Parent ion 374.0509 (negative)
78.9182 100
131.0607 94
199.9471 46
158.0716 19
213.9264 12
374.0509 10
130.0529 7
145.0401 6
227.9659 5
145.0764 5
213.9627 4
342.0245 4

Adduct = [M-H]-
Formula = C17H18BrN3O2
Fragments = 227.9659 C8H7BrNO2-; 158.0716 C9H8N3-; 131.0607 C8H7N2-; 130.0529 C8H6N2-; 78.9182 Br-
Diagnostic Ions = 78.9182 = bromide
Smiles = COc1cc(Br)cc(CNCc2nc3ccccc3[nH]2)c1OC
Instrument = Orbitrap ID-X
Collision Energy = NCE 30
